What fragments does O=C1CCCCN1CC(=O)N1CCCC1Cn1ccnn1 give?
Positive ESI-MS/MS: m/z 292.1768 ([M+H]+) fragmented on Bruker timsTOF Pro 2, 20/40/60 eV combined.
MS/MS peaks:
```text
223.144|0.287 <C12H19N2O2+>
153.114|0.022 <C7H13N4+>
140.071|1.000 <C7H10NO2+>
112.076|0.746 <C6H10NO+>
84.081|0.600 <C5H10N+>
```
